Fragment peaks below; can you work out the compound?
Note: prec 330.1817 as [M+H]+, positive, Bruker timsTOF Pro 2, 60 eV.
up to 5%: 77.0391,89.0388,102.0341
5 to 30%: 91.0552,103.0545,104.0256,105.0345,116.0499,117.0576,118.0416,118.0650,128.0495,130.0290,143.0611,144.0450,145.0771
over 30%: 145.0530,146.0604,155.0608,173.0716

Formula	C18H23N3O3
Smiles	CCN(CC1CCOC1)C(=O)Cn1nc(C)c2ccccc2c1=O
